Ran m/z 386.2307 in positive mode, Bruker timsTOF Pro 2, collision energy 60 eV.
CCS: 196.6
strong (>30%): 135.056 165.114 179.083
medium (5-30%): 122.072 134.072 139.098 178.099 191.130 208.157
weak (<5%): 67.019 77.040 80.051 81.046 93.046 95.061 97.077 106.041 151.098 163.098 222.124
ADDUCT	[M+H]+
FORMULA	C19H27N7O2
SMILES	CC1Cc2c(C(=O)N3CCN(c4ccnc(N(C)C)n4)CC3)n[nH]c2C(C)O1
